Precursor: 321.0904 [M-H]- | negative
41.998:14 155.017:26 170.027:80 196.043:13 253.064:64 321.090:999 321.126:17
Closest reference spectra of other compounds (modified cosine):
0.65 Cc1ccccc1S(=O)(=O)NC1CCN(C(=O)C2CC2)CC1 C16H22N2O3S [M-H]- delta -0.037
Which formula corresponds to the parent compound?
C15H18N2O4S
Structure, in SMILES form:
Cc1ccc(S(=O)(=O)NCCCNC(=O)c2ccco2)cc1
Title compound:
N-(3-{[(4-methylphenyl)sulfonyl]amino}propyl)-2-furamide
Instrument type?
Orbitrap ID-X
CE:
NCE 20%
